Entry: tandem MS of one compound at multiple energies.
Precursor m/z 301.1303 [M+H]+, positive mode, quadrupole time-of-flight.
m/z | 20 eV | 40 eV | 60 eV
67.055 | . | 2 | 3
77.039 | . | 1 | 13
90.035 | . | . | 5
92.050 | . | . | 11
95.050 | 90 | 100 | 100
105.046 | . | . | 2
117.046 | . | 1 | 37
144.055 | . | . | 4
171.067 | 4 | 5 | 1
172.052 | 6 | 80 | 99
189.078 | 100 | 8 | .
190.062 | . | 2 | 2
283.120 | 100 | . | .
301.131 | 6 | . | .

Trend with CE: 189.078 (C9H9N4O+) dominant early, 95.050 (C6H7O+) dominant late.
Question: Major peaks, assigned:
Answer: 283.120 C15H15N4O2+; 189.078 C9H9N4O+; 172.052 C9H6N3O+; 95.050 C6H7O+; 92.050 C6H6N+; 77.039 C6H5+
Question: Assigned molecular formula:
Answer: C15H16N4O3
Question: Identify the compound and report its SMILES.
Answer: c1(-n2cnc(C(=O)NC3CCCC3C(=O)O)n2)ccccc1
